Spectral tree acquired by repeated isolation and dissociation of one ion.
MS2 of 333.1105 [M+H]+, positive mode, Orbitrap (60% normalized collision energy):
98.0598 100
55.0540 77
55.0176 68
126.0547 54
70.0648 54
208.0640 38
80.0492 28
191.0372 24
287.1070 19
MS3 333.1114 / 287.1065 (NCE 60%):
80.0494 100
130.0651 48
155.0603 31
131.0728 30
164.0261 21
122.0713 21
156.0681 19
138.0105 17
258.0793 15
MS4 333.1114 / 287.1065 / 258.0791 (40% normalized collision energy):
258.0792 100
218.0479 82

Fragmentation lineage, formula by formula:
C16H18ClN4O2+, minus CH2O2 gives C15H16ClN4+, minus CH3N gives C14H13ClN3+
Molecular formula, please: C16H17ClN4O2. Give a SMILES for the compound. Cc1cn(-c2ccc(Cl)cc2)nc1NC(=O)C1CCNC(=O)C1.
